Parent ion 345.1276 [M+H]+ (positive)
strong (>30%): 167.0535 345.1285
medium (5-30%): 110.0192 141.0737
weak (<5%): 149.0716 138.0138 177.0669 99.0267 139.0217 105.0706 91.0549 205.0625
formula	C18H20N2O3S
fragments	167.0535 C9H11OS+; 141.0737 C8H13S+; 110.0192 C6H6S+
smiles	CCCc1cc(C(=O)Nc2ccc3c(c2)NC(=O)C(C)O3)sc1C
instrument	Bruker timsTOF Pro 2
collision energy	stepped 20/40/60 eV
ccs	189.6
